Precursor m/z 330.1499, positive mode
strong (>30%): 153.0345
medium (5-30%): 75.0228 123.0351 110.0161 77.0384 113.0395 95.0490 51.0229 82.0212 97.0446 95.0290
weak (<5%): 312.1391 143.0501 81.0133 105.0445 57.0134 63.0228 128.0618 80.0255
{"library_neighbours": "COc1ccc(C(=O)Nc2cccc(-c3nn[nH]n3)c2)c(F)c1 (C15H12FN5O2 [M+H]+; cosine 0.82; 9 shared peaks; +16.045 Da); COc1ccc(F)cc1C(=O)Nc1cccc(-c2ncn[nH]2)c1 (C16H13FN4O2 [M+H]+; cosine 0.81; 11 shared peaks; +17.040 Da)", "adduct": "[M+H]+", "candidate_formulas": "C19H20FNO3 (-0.3 ppm), C12H26ClFN3O2P (-2.7 ppm), C14H23F4NOS (-3.1 ppm); 23 CHNOPSFCl formulas within 5 ppm", "formula": "C19H20FNO3", "precursor_ion": "C19H21FNO3+", "fragments": "153.0345 C8H6FO2+, 113.0395 C6H6FO+, 110.0161 C6H3FO+, 77.0384 C6H5+, 75.0228 C6H3+", "smiles": "COc1ccc(C(=O)NCC(O)(c2ccccc2)C2CC2)cc1F", "instrument": "Orbitrap ID-X, MSn scans merged into one pseudo-MS2", "collision_energy": "merged NCE 20/40/45/60"}
